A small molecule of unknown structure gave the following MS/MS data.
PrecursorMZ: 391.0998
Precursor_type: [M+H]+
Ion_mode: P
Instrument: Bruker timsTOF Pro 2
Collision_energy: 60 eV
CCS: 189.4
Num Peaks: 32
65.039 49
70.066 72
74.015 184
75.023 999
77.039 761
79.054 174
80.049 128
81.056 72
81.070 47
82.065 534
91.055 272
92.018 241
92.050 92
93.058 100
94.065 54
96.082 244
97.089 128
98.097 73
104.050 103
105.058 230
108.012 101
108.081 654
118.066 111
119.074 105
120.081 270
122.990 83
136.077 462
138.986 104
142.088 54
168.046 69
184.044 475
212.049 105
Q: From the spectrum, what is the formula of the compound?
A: C15H22N2O6S2
Q: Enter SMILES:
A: CC1CC(C(=O)O)CN(S(=O)(=O)c2ccc(S(=O)(=O)N(C)C)cc2)C1
